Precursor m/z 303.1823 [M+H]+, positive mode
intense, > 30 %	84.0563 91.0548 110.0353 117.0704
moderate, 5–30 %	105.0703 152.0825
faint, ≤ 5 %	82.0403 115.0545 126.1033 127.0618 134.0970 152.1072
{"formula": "C16H22N4O2", "fragments": "117.0704 C9H9+; 110.0353 C4H4N3O+; 105.0703 C8H9+; 91.0548 C7H7+; 84.0563 C3H6N3+", "smiles": "CC(C)n1nccc1NC(=O)NC(CO)Cc1ccccc1", "name": "1-[(2R)-1-hydroxy-3-phenylpropan-2-yl]-3-[1-(propan-2-yl)-1H-pyrazol-5-yl]urea", "instrument": "Bruker timsTOF Pro 2", "collision_energy": "40 eV", "ccs": "171.6"}
